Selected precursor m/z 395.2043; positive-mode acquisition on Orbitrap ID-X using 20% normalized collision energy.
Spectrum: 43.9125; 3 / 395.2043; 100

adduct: [M+Na]+
neutral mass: 372.2148
candidate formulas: C16H32F3N2O2P (-0.7 ppm), C19H32O7 (+0.7 ppm), C19H36Cl2F2 (-3.0 ppm), C13H34ClN6O2P (-5.0 ppm); 28 CHNOPSFCl formulas within 5 ppm
formula: C19H32O7
rdbe: 4
